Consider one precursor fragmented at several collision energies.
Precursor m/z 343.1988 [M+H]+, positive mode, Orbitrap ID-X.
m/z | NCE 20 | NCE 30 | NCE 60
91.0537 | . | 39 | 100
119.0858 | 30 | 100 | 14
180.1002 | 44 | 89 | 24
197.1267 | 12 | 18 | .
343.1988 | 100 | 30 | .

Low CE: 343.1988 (C18H26F3N2O+) most intense. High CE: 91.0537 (C7H7+) most intense.
Q: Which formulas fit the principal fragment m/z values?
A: 197.1267 C8H16F3N2+; 180.1002 C8H13F3N+; 119.0858 C9H11+; 91.0537 C7H7+
Q: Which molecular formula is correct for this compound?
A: C18H25F3N2O
Q: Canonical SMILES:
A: FC(F)(F)CN1CCC(CNC(=O)C(CC)c2ccccc2)CC1
